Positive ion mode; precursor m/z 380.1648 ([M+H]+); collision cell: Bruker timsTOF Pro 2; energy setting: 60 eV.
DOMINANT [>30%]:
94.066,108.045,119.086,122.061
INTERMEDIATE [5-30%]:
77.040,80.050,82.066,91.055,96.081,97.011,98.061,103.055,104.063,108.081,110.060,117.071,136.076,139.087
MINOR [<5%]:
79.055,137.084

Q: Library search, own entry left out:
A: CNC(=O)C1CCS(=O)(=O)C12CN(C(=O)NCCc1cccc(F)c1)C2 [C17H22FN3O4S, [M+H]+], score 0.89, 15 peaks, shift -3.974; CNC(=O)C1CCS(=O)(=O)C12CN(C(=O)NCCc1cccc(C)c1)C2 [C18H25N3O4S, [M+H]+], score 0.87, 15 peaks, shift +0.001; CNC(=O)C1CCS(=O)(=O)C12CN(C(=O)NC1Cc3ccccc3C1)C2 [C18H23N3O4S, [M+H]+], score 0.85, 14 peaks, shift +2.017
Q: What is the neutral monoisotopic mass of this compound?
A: 379.1566
Q: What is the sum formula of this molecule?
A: C18H25N3O4S
Q: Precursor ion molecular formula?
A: C18H26N3O4S+
Q: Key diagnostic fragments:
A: 91.055 = benzyl/tropylium
Q: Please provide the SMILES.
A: CCc1cccc(CNC(=O)N2CC3(C2)C(C(=O)NC)CCS3(=O)=O)c1
